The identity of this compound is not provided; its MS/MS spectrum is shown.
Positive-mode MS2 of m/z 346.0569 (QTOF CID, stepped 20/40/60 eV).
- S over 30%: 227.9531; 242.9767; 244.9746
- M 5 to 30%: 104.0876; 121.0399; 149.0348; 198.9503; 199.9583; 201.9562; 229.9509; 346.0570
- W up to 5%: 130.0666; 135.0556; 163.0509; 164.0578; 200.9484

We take [M+H]+, so the intact neutral weighs 346.0569 - 1.0073 = 345.0496 Da.
The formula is C13H17BrFN3O2 (+2.3 ppm, RDBE 6).
Proposed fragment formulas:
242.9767 C8H8BrN2O2+, loss of C5H10FN
227.9531 C7H5BrN2O2+, loss of C6H13FN
199.9583 C6H5BrN2O+, loss of C7H13FNO
198.9503 C6H4BrN2O+, loss of C7H14FNO
164.0578 C8H8N2O2+, loss of C5H10BrFN
130.0666 C6H9FNO+, loss of C7H9BrN2O
104.0876 C5H11FN+, loss of C8H7BrN2O2
Interpreted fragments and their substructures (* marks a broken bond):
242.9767 *C(=O)Nc1cnc(OC)c(Br)c1C
164.0578 *C(=O)Nc1cnc(OC)c(*)c1C
130.0666 *C(=O)N1CCC(CF)C1
104.0876 *N1CCC(CF)C1
Match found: C13H17BrFN3O2 / COc1ncc(NC(=O)N2CCC(CF)C2)c(C)c1Br
